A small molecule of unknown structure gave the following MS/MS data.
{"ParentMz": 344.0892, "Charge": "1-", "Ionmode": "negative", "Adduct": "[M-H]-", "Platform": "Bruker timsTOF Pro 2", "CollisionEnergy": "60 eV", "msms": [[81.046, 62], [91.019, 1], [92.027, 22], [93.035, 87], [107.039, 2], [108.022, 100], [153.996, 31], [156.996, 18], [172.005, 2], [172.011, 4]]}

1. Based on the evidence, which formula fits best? C14H17F2N3O3S
2. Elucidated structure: Cc1nccn1CCCNS(=O)(=O)c1ccccc1OC(F)F
